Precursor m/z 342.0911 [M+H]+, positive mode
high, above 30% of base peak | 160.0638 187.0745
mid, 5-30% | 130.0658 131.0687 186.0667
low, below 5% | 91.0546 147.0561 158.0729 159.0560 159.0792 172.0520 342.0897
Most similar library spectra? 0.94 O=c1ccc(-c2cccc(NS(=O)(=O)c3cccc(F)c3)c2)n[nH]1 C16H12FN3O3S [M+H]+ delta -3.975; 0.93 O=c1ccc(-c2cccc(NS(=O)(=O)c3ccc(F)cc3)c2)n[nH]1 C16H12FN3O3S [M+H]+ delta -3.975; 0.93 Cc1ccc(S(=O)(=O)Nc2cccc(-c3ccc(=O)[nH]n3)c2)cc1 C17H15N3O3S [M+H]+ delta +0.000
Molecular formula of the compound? C17H15N3O3S
Which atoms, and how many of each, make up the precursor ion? C17H16N3O3S+
Which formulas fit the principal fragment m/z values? 186.0667 C10H8N3O+
What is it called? 3-methyl-N-[3-(6-oxo-1,6-dihydropyridazin-3-yl)phenyl]benzene-1-sulfonamide
Structure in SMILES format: Cc1cccc(S(=O)(=O)Nc2cccc(-c3ccc(=O)[nH]n3)c2)c1
Instrument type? Bruker timsTOF Pro 2
Collision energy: 40 eV
Collision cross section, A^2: 183.8
